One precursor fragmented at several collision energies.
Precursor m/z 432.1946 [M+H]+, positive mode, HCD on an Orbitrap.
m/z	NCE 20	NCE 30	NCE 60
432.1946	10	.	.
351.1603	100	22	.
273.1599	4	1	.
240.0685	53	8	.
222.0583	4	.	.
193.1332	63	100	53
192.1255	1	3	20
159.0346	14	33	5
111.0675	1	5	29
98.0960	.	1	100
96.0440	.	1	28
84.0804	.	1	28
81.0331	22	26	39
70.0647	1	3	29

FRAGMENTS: 240.0685 C11H14NO3S+; 193.1332 C11H17N2O+; 192.1255 C11H16N2O+; 159.0346 C6H9NO2S+; 111.0675 C6H9NO+; 98.0960 C6H12N+; 96.0440 C5H6NO+; 84.0804 C5H10N+
FORMULA: C22H29N3O4S
NAME: lafutidine
SMILES: C1CCCN(Cc2ccnc(OCC=CCNC(=O)C[S+]([O-])Cc3ccco3)c2)C1
